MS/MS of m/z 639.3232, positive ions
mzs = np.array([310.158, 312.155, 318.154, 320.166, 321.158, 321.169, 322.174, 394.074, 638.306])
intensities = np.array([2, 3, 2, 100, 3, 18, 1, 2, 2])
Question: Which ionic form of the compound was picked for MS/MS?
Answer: [2M+H]+
Question: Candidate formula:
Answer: C18H22FNO3
Question: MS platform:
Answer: Bruker timsTOF Pro 2
Question: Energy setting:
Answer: 20 eV
Question: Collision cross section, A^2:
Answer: 239.2
